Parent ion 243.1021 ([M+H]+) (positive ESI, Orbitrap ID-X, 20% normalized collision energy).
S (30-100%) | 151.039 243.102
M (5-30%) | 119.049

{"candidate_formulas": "C10H17F3OS (-1.6 ppm), C6H16FN4O3P (+1.7 ppm), C9H20Cl2N2O (-1.8 ppm), C15H14O3 (+2.2 ppm), C13H16F2S (+3.1 ppm); 10 CHNOPSFCl formulas within 5 ppm", "formula": "C15H14O3", "fragments": "151.039 C8H7O3+; 119.049 C8H7O+", "smiles": "COc1ccc(C(=O)c2ccc(C)cc2)c(O)c1", "name": "Mexenone"}
